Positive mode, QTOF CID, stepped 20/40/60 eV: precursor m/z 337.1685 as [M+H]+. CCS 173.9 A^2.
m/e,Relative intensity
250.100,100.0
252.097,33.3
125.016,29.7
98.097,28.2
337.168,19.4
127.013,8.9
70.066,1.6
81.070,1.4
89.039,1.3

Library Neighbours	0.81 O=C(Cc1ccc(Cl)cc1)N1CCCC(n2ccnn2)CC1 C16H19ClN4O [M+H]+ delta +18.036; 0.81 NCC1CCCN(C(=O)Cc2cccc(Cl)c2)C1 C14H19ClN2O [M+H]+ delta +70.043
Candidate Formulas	C11H25ClN8S (+0.2 ppm), C18H25ClN2O2 (+2.3 ppm), C13H25FN4O3S (-5.7 ppm), C19H20N4O2 (+7.7 ppm), C15H29ClN2O2S (-7.7 ppm); 45 CHNOPSFCl formulas within 10 ppm
Formula	C18H25ClN2O2
Smiles	C(C1CCCCN1C(=O)Cc1ccccc1Cl)N1CCOCC1
